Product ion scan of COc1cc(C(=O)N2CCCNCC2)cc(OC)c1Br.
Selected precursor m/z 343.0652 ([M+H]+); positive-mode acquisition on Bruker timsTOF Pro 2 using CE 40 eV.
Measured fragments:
strong (>30%): 214.9704 [C8H8BrO2+] 242.9648 [C9H8BrO3+]
medium (5-30%): 108.0575 [C7H8O+] 154.9492 [C6H4Br+] 186.9763 [C7H8BrO+] 199.9472 [C7H5BrO2+]
weak (<5%): 78.0460 79.0548 169.9370 [C6H3BrO+] 184.9226
